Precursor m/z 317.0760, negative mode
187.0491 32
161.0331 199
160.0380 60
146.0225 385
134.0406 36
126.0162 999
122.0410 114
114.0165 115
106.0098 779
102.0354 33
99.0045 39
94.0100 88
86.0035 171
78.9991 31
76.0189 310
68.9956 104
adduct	[M-H]-
candidate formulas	C13H13F3N2O4 (+1.7 ppm), C11H10N8O4 (+2.4 ppm), C10H15ClN6O4 (-3.3 ppm), C13H17Cl2FN4 (+5.8 ppm); 73 CHNOPSFCl formulas within 10 ppm
formula	C13H13F3N2O4
fragments	146.0225 C6H3F3N-; 126.0162 C6H2F2N-; 106.0098 C6HFN-
groups	carboxylic acid; amide; pyridine; trifluoromethyl
smiles	O=C(NC1(C(=O)O)CCOCC1)c1ccc(C(F)(F)F)cn1
name	4-[5-(trifluoromethyl)pyridine-2-amido]oxane-4-carboxylic acid
instrument	Bruker timsTOF Pro 2
collision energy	60 eV
ccs	171.5
